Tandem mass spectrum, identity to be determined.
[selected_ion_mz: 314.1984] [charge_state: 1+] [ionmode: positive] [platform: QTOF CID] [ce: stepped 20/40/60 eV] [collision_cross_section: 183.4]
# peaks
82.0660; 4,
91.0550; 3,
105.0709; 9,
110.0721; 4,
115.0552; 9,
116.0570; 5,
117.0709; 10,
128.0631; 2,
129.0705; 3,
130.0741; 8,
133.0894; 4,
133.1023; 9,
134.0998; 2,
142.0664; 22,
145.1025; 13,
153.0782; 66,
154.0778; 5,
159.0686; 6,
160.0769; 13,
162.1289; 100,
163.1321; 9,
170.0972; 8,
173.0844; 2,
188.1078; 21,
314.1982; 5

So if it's [M+H]+, the molecule itself is 314.1984 - 1.0073 = 313.1911 Da.
10 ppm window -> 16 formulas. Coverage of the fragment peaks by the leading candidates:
C14H24FN5O2 -0.9 ppm, 76%
C9H25ClFN9 +1.8 ppm, 61%
C17H23N5O +2.8 ppm, 95%
C14H27N5OS -8.0 ppm, 71%
C17H23N5O explains the most fragment signal, so it is taken as the formula (+2.8 ppm, 9 rings plus double bonds).
Formulas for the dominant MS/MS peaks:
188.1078 C12H14NO+, loss of C5H10N4
162.1289 C11H16N+, loss of C6H8N4O
160.0769 C10H10NO+, loss of C7H14N4
153.0782 C6H9N4O+, loss of C11H15N
145.1025 C11H13+, loss of C6H11N5O
142.0664 C10H8N+, loss of C7H16N4O
117.0709 C9H9+, loss of C8H15N5O
115.0552 C9H7+, loss of C8H17N5O
105.0709 C8H9+, loss of C9H15N5O
Match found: C17H23N5O / CCc1ccc2c(c1)CCN(C(=O)NCc1cn(CC)nn1)C2
